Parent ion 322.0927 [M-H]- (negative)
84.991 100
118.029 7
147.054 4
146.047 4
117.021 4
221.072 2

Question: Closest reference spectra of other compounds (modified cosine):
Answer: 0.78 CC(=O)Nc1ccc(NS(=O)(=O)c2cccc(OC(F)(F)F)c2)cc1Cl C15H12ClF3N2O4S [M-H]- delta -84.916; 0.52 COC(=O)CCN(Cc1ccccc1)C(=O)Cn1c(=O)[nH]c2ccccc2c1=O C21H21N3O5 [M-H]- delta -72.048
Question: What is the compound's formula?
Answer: C14H12F3N5O
Question: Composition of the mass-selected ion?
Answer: C14H11F3N5O-
Question: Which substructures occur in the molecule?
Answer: benzene ring; imidazole; pyrimidine; trifluoromethyl
Question: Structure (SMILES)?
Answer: CN(Cc1ccccc1OC(F)(F)F)c1ncnc2nc[nH]c12
Question: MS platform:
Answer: Bruker timsTOF Pro 2
Question: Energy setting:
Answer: 40 eV
Question: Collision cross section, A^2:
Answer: 170.0
